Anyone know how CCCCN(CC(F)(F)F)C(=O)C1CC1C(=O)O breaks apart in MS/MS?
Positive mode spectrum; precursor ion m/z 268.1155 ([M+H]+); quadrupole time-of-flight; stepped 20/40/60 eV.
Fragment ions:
Big peaks (> 30 %):
250.106 [C11H15F3NO2+], 194.043 [C7H7F3NO2+], 113.024 [C5H5O3+]
Mid-size peaks (5–30 %):
156.100 [C6H13F3N+], 174.036 [C7H6F2NO2+], 146.041 [C6H6F2NO+], 106.010 [C3H2F2NO+], 166.048 [C6H7F3NO+], 126.016 [C3H3F3NO+]
Small peaks (≤ 5 %):
96.045 [C5H6NO+], 138.053 [C5H7F3N+], 100.038 [C2H5F3N+], 98.041, 118.047 [C5H6F2N+], 95.013 [C5H3O2+], 110.022 [C3H3F3N+]
CCS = 155.0
